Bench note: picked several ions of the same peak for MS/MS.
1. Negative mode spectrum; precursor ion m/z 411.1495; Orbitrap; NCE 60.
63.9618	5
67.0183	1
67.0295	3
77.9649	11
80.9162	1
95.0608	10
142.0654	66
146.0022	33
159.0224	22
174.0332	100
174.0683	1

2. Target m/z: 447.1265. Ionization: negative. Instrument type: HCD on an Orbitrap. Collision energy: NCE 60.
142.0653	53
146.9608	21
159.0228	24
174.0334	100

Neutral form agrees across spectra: 412.1568 from 411.1495 as [M-H]-; 412.1571 from 447.1265 as [M+Cl]-.
FORMULA	C21H24N4O3S
FRAGMENTS	from the [M+Cl]- precursor, 159.0228 C5H7N2O2S-
NAME	1-[(1-ETHYL-1H-IMIDAZOL-4-YL)SULFONYL]-N-(NAPHTHALEN-1-YL)PIPERIDINE-4-CARBOXAMIDE
SMILES	CCn1cnc(S(=O)(=O)N2CCC(C(=O)Nc3cccc4ccccc34)CC2)c1
